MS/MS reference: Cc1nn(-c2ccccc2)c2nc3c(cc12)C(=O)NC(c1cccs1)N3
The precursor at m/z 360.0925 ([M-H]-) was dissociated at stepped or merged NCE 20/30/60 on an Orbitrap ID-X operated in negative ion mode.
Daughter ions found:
Big peaks [over 30%] at m/z 276.0878 [C15H10N5O-].
Mid-size peaks [5 to 30%] at m/z 82.9953 260.0564.
Small peaks [up to 5%] at m/z 200.0565 314.1146.
